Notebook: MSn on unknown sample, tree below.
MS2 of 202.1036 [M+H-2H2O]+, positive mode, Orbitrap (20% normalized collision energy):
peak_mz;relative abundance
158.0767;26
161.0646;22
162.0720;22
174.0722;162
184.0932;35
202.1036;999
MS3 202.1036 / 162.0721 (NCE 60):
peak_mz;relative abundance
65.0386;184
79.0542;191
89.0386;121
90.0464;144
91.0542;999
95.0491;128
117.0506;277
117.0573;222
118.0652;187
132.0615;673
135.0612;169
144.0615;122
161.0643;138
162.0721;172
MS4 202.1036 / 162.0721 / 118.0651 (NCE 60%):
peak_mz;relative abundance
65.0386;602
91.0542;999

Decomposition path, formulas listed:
C11H13BNO2+, minus C3H4 gives C8H9BNO2+, minus BHO2 gives C8H8N+
- So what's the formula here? C11H16BNO4
- Molecular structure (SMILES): NCC1OB(O)c2c(OCCCO)cccc21
- Compound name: Epetraborole
